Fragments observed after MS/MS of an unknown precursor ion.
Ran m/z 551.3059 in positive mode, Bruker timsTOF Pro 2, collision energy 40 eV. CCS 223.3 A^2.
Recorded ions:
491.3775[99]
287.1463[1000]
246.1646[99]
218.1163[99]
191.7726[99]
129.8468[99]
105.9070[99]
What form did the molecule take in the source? [2M+Na]+
Which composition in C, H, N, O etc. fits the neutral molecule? C13H20N4O2
Substructures: amide; methoxy; pyrimidine
Structure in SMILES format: COc1ncnc(N(C)C)c1NC(=O)C1CC1(C)C
